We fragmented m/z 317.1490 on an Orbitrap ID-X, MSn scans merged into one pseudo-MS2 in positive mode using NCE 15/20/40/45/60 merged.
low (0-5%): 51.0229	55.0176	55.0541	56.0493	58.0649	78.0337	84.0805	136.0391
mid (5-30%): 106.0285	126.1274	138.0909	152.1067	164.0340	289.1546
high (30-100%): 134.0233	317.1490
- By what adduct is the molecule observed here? [M+H]+
- Possible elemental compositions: C13H24F3O3P (+0.7 ppm), C17H20N2O4 (-1.8 ppm), C9H22ClFN6O3 (-2.8 ppm), C12H23F3N2O2S (-4.8 ppm); 22 CHNOPSFCl formulas within 5 ppm
- Which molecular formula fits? C17H20N2O4
- Predicted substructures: imide; tertiary amine; benzene ring; piperidine
- 2D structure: c12ccc(N3C(=O)CC(N4CCC(C)CC4)C3=O)cc1OCO2
